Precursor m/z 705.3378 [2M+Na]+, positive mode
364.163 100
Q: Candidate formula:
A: C19H23N3O3
Q: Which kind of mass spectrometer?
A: Bruker timsTOF Pro 2
Q: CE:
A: 20 eV
Q: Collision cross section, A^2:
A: 262.1
